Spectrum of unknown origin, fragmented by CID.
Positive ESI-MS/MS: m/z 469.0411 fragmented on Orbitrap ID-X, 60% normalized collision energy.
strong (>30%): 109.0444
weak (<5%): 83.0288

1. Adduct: [M+H]+
2. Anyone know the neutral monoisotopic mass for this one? 468.0346
3. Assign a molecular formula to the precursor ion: C20H15BrFN6O2+
4. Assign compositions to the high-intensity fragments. 109.0444 C7H6F+
5. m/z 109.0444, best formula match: C7H6F+
6. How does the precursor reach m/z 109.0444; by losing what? C13H9BrN6O2
7. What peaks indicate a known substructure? 109.0444 = fluorobenzyl
8. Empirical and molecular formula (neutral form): C20H14BrFN6O2
9. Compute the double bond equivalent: 16
10. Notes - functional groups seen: benzene ring, imidazole, pyrimidine, aryl fluoride, aryl bromide
11. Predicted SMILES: Cn1c(=O)[nH]c(=O)c2c1n1c(-c3ccc(Br)cc3)nnc1n2Cc1ccc(F)cc1
